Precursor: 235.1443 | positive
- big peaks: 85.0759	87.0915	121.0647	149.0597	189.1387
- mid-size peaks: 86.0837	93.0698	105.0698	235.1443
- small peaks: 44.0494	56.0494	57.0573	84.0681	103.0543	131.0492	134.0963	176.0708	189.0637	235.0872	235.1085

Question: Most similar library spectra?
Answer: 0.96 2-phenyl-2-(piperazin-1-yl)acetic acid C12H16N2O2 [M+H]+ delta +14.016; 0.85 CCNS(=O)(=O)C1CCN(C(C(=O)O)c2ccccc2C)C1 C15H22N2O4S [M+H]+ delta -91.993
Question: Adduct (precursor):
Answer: [M+H]+
Question: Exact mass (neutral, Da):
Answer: 234.1368
Question: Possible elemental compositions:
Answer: C13H18N2O2 (+0.8 ppm), C6H18N8S (-2.1 ppm), C10H19FN2O3 (-4.0 ppm), C8H19ClN6 (+4.5 ppm)
Question: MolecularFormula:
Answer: C13H18N2O2
Question: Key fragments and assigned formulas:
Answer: 189.1387 C12H17N2+; 149.0597 C9H9O2+; 87.0915 C4H11N2+
Question: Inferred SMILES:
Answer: Cc1cccc(C(C(=O)O)N2CCNCC2)c1
Question: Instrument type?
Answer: Orbitrap ID-X
Question: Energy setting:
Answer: NCE 30%
